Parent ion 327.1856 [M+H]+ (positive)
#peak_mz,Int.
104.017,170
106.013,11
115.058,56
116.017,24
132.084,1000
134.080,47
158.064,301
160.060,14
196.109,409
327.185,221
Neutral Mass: 326.1776
Candidate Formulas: C23H22N2 (+0.1 ppm), C15H26N4O2S (+2.1 ppm), C14H28ClFN2O3 (+3.3 ppm), C15H23FN4O3 (+8.9 ppm), C19H28ClFO (-9.0 ppm); 30 CHNOPSFCl formulas within 10 ppm
Formula: C15H26N4O2S
Fragments: 196.109 C9H14N3O2+; 158.064 C7H12NOS+; 132.084 C6H14NS+; 115.058 C6H11S+; 104.017 C3H6NOS+
Smiles: CC(C)c1noc(CCCNC(=O)N2CCSCCC2C)n1
Instrument: Bruker timsTOF Pro 2
Collision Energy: 20 eV
Ccs: 177.7
